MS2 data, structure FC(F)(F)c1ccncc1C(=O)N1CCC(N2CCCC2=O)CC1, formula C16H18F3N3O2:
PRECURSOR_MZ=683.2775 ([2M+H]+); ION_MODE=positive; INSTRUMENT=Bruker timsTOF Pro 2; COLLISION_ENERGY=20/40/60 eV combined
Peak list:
above 30% of base peak at m/z 342.142 [C16H19F3N3O2+].
5-30% at m/z 174.015.
below 5% at m/z 86.061 [C4H8NO+].
